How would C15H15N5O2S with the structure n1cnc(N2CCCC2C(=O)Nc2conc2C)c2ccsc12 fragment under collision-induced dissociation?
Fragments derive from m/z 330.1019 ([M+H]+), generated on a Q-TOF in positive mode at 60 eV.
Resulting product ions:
108.999 73
110.007 108
122.007 44
123.014 111
124.010 151
131.048 62
135.002 244 C6H3N2S+
136.010 444 C6H4N2S+
137.017 332 C6H5N2S+
150.025 551
152.029 36 C6H6N3S+
153.012 30
163.033 45 C8H7N2S+
164.029 112 C7H6N3S+
175.034 72 C9H7N2S+
176.029 999 C8H6N3S+
177.037 426
187.034 72 C10H7N2S+
189.036 53
204.060 178 C10H10N3S+
